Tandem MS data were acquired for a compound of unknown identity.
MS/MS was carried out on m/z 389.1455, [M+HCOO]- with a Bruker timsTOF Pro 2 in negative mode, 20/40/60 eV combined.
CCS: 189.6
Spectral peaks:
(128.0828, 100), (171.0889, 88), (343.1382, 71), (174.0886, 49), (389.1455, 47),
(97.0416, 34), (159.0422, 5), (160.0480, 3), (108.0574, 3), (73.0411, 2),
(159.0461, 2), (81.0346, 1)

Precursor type [M+HCOO]-; M(neutral) = 389.1455 - 44.9982 = 344.1473 Da.
Formula: C15H19F3N4O2, +3.7 ppm, RDBE 7 (one of 61 candidates at 10 ppm).
Here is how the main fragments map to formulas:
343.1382 C15H18F3N4O2-, loss of formic acid from the adduct (CH2O2)
171.0889 C6H11N4O2-, loss of C10H9F3O2
159.0422 C8H6F3-, loss of C8H14N4O4
128.0828 C5H10N3O-, loss of C11H10F3NO3
Rough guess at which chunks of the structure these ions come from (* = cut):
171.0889 *NC(=O)N1CC(NC(=O)NC)C1
159.0422 *Cc1ccc(C(F)(F)F)cc1
128.0828 *N1CC(NC(=O)NC)C1
It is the C15H19F3N4O2 compound drawn as CNC(=O)NC1CN(C(=O)NCCc2ccc(C(F)(F)F)cc2)C1.
